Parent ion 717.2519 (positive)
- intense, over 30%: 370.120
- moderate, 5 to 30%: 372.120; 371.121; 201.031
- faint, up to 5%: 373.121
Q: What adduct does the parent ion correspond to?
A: [2M+Na]+
Q: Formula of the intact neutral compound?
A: C17H21N3O3S
Q: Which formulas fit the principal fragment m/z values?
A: 201.031 C5H10N2NaO3S+
Q: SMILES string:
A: O=S(=O)(N1CC=C(c2c[nH]c3ccccc23)CC1)N1CCOCC1
Q: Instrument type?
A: Bruker timsTOF Pro 2
Q: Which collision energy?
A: stepped 20/40/60 eV
Q: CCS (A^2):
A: 246.4
